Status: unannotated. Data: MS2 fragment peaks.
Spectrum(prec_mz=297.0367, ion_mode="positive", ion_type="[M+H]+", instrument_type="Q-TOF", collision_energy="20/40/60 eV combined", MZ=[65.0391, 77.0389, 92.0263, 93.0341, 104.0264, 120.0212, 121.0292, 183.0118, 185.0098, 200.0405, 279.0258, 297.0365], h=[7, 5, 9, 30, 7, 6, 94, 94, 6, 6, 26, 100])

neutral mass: 296.0289
precursor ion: C12H13N2O3S2+
fragments: 279.0258 C12H11N2O2S2+; 200.0405 C11H8N2S+; 183.0118 C8H7O3S+; 104.0264 C7H4O+; 77.0389 C6H5+
neutral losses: H2O (water) to 279.0258
diagnostic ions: 77.0389 = phenyl
formula: C12H12N2O3S2
rdbe: 8
groups: amide, sulfone, benzene ring, thiazole
smiles: Cc1cnc(NC(=O)c2ccc(S(C)(=O)=O)cc2)s1
name: 4-methanesulfonyl-N-(5-methyl-1,3-thiazol-2-yl)benzamide
